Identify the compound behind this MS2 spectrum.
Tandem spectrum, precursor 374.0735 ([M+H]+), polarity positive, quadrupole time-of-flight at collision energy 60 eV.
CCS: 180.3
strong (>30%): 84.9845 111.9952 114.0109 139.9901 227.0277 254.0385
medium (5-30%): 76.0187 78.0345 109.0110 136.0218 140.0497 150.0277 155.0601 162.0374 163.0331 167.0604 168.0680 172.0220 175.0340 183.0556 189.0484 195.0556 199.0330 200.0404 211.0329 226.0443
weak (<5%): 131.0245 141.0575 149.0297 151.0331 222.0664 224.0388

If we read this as [M+H]+, the neutral should be 374.0735 - 1.0073 = 373.0662 Da.
Filtering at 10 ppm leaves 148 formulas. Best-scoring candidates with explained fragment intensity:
C14H17FN3O4PS +0.2 ppm, 98%
C11H16ClN9S2 +1.0 ppm, 94%
C18H16ClN3O2S +2.8 ppm, 99%
Note: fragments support C18H16ClN3O2S best. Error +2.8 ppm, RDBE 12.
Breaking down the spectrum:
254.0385 C13H8N3OS+, loss of C5H9ClO
227.0277 C12H7N2OS+, loss of C6H10ClNO
200.0404 C11H8N2S+, loss of C7H9ClNO2
199.0330 C11H7N2S+, loss of C7H10ClNO2
183.0556 C11H7N2O+, loss of C7H10ClNOS
172.0220 C10H6NS+, loss of C8H11ClN2O2
139.9901 C6H3ClNO+, loss of C12H14N2OS
114.0109 C5H5ClN+, loss of C13H12N2O2S
111.9952 C5H3ClN+, loss of C13H14N2O2S
Assign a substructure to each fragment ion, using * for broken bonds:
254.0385 *c1cnccc1C(=O)N(*)c1nc2ccccc2s1
139.9901 *C(=O)c1ccncc1Cl
114.0109 *c1ccncc1Cl
111.9952 *c1ccncc1Cl
The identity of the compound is O=C(c1ccncc1Cl)N(CC1CCCO1)c1nc2ccccc2s1, formula C18H16ClN3O2S.
